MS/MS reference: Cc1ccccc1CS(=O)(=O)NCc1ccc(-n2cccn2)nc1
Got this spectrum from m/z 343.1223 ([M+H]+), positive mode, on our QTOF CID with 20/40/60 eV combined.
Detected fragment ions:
- LARGE (30-100%): 105.070 / 145.064 / 173.083 / 343.123
- MEDIUM (5-30%): 105.045 / 118.053 / 119.061 / 158.072 / 160.087 / 175.098 / 221.050
- SMALL (0-5%): 79.055 / 92.050 / 95.061 / 106.053 / 117.058 / 118.066 / 144.056 / 279.161
